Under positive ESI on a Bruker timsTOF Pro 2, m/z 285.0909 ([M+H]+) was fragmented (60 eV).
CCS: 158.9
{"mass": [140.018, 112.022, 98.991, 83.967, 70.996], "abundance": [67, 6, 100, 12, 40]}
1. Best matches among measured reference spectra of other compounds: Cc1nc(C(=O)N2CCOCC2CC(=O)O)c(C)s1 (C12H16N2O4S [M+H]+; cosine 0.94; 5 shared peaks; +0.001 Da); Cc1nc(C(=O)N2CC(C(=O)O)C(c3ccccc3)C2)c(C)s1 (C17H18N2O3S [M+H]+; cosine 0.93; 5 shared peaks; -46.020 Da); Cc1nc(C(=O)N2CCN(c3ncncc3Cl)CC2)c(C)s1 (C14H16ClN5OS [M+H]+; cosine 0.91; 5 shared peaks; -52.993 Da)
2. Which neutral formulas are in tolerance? C12H22ClFS2 (+0.3 ppm), C12H16N2O4S (+1.9 ppm), C13H17O5P (+8.0 ppm); 43 CHNOPSFCl formulas within 10 ppm
3. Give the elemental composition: C12H16N2O4S
4. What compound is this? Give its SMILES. Cc1nc(C(=O)N2CCOC(CC(=O)O)C2)c(C)s1
